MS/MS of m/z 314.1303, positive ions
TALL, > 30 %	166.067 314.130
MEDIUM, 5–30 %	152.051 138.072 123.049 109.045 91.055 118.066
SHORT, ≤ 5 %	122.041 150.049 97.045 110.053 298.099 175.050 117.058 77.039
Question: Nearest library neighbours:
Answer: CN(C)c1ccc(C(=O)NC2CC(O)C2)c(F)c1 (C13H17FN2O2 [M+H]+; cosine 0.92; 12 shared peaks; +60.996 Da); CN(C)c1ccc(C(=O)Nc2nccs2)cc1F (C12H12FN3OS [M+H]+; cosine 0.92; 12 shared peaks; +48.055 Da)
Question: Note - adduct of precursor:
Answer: [M+H]+
Question: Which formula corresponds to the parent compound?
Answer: C17H16FN3O2
Question: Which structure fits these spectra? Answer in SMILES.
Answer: Cc1nc2ccc(NC(=O)c3ccc(N(C)C)c(F)c3)cc2o1
Question: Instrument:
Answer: Bruker timsTOF Pro 2
Question: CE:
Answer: 20/40/60 eV combined
Question: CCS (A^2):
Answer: 175.3
